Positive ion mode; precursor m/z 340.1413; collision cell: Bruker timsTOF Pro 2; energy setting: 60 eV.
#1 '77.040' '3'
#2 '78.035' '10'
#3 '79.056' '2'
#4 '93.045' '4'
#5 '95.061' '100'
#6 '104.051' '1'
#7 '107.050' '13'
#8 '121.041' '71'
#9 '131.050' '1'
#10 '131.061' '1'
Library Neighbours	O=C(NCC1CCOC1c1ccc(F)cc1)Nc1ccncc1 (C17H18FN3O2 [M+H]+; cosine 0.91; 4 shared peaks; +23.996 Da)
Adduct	[M+H]+
Candidate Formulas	C14H18FN5O4 (-0.8 ppm), C17H17N5O3 (+2.6 ppm), C9H21F4N5O2S (-3.5 ppm), C14H21ClF3N3O (+4.4 ppm); 47 CHNOPSFCl formulas within 10 ppm
Formula	C17H17N5O3
Precursor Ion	C17H18N5O3+
Smiles	COc1ccccc1C(NC(=O)Nc1ccncc1)c1noc(C)n1
